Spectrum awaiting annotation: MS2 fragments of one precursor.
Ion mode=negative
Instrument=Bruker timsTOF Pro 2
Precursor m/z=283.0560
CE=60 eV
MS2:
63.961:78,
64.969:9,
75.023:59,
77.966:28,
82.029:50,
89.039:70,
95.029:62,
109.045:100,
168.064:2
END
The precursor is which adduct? [M-H]-. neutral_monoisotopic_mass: 284.0631. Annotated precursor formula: C12H12FN2O3S-. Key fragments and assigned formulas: 109.045 C7H6F-, 89.039 C7H5-, 63.961 O2S-. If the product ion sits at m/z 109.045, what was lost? C5H6N2O3S. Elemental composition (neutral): C12H13FN2O3S. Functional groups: sulfonamide; benzene ring; aryl fluoride. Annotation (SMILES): Cc1conc1CS(=O)(=O)NCc1cccc(F)c1.
